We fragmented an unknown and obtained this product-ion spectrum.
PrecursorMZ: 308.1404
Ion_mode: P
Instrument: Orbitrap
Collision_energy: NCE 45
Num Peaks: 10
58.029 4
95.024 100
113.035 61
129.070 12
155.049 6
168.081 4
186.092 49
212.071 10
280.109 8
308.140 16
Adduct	[M+H]+
Formula	C18H17N3O2
Rdbe	12
Smiles	c1cc2cc(C3(O)CCn4cncc43)ccc2cc1C(=O)NC
Name	Orteronel
